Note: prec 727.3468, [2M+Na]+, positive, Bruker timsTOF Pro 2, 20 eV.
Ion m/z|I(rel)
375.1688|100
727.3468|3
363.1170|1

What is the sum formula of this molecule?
C21H24N2O3
Which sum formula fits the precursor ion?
C42H48N4NaO6+
Fragment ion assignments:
375.1688 C21H24N2NaO3+
